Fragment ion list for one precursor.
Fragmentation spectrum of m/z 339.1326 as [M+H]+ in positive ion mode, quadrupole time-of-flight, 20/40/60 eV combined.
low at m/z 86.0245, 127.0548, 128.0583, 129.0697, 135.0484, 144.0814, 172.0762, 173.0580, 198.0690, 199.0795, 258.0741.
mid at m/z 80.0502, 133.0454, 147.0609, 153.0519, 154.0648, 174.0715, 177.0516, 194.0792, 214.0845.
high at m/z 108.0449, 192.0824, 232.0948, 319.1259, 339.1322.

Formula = C17H17F3N2O2
Groups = amide, alcohol, benzene ring, pyrrolidine, trifluoromethyl
Smiles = Cc1cc[nH]c1C(=O)N1CC(O)CC1c1ccccc1C(F)(F)F
